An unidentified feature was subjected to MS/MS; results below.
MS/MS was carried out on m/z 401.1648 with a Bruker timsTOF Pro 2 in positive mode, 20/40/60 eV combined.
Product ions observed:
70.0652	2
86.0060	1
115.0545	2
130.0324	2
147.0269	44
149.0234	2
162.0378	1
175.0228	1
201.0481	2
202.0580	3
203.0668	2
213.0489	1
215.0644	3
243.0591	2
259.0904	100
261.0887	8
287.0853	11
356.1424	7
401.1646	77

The [M+H]+ assignment implies a neutral mass of 401.1648 - 1.0073 = 400.1575 Da.
Formula: C20H24N4O3S, +1.5 ppm, RDBE 11 (one of 131 candidates at 10 ppm).
Product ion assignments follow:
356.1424 C19H22N3O2S+, loss of formamide (or NH3 + CO) (CH3NO)
287.0853 C15H15N2O2S+, loss of C5H10N2O
259.0904 C14H15N2OS+, loss of C6H10N2O2
215.0644 C12H11N2S+, loss of C8H14N2O3
Possible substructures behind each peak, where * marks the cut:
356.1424 *C1CCCN1C(=O)Cc1sc(N2CCOCC2)nc1-c1ccccc1
287.0853 *C(=O)Cc1sc(N2CCOCC2)nc1-c1ccccc1
259.0904 *Cc1sc(N2CCOCC2)nc1-c1ccccc1
These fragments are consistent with (2S)-1-{2-[2-(morpholin-4-yl)-4-phenyl-1,3-thiazol-5-yl]acetyl}pyrrolidine-2-carboxamide, C20H24N4O3S (NC(=O)C1CCCN1C(=O)Cc1sc(N2CCOCC2)nc1-c1ccccc1).
